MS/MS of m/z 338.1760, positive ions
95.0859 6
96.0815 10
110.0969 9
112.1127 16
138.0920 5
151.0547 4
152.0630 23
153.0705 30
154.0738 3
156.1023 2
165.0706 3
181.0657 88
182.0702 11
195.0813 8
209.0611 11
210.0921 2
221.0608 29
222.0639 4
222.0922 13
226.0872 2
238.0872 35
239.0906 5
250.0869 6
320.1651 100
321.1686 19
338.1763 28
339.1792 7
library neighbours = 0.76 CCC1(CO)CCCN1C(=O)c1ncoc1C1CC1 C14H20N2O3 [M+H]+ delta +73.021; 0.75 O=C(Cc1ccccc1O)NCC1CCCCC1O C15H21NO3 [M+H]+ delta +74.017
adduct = [M+H]+
formula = C21H23NO3
neutral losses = H2O (water) to 320.1651
rdbe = 11
smiles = CCC1(O)CCN(C(=O)Cc2cc3c(ccc4ccccc43)o2)CC1
instrument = Bruker timsTOF Pro 2
collision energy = 20/40/60 eV combined
ccs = 180.1
